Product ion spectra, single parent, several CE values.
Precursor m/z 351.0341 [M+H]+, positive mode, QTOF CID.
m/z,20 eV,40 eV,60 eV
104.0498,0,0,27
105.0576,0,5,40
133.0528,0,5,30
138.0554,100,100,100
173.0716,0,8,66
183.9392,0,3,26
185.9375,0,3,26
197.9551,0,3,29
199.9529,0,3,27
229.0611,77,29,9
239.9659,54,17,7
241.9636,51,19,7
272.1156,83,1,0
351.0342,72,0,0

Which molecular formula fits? C15H15BrN2O3. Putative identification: 8-bromo-4-[5-(propan-2-yl)-1,2-oxazole-3-carbonyl]-3,4-dihydro-2H-1,4-benzoxazine. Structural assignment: c12c(Br)cccc1N(C(=O)c1cc(C(C)C)on1)CCO2.
